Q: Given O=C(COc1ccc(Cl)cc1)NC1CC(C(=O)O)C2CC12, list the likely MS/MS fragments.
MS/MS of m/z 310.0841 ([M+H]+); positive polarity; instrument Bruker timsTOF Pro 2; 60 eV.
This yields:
strong (>30%): 77.039 [C6H5+] 79.055 [C6H7+] 111.000 [C6H4Cl+]
medium (5-30%): 81.071 [C6H9+] 97.065 [C6H9O+] 113.016 [C6H6Cl+] 141.010 [C7H6ClO+]
weak (<5%): 74.017 [C6H2+] 75.024 [C6H3+] 78.048 [C6H6+] 96.082 [C6H10N+] 107.048 [C7H7O+] 108.081 [C7H10N+] 139.007
